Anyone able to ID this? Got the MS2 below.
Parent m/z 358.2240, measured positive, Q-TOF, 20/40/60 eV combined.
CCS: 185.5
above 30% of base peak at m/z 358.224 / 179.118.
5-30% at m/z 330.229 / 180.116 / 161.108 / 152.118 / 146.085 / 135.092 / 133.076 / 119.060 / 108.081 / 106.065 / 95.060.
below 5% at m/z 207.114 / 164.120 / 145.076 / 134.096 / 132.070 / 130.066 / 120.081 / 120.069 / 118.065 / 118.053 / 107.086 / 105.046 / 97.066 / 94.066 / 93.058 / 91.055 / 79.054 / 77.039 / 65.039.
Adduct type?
[M+NH4]+
Q: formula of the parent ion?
C19H28N5O2+
For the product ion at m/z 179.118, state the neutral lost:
C9H13N3O
Substructure-indicative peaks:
91.055 = benzyl/tropylium; 77.039 = phenyl
Formula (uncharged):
C19H24N4O2
Best-matching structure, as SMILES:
CC(NC(=O)NCCC(=O)N(C)C)c1ccc(-c2cccnc2)cc1
Identified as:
N,N-dimethyl-3-[({1-[4-(pyridin-3-yl)phenyl]ethyl}carbamoyl)amino]propanamide
